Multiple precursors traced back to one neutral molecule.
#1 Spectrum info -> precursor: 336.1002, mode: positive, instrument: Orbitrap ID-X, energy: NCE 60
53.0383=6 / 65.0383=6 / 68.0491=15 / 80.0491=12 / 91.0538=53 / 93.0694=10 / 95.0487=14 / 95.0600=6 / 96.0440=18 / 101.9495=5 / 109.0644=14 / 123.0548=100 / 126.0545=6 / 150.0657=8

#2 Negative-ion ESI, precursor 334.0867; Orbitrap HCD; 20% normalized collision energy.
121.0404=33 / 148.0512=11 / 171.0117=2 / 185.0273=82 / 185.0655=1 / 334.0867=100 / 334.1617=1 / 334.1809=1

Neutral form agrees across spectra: 335.0929 from 336.1002 as [M+H]+; 335.0940 from 334.0867 as [M-H]-.
formula: C15H17N3O4S
fragments: from the [M+H]+ precursor, 150.0657 C7H8N3O+; 123.0548 C6H7N2O+; 109.0644 C7H9O+; 93.0694 C7H9+; 91.0538 C7H7+
smiles: c12c(nc[nH]c1=O)CCN(S(=O)(=O)c1cc(C)ccc1OC)C2
